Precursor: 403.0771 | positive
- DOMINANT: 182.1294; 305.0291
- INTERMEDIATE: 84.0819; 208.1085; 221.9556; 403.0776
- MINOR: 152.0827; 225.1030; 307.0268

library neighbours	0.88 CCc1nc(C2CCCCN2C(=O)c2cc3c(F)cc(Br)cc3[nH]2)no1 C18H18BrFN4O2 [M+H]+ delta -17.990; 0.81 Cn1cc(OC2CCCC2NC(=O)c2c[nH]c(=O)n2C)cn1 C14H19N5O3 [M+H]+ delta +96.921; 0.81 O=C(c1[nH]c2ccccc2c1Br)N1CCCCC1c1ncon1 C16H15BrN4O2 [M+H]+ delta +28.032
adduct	[M+H]+
formula	C18H19BrN4O2
smiles	c1(CC)nc(C2CCCCN2C(=O)c2[nH]c3ccccc3c2Br)no1
instrument	Bruker timsTOF Pro 2
collision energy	20 eV
ccs	183.4
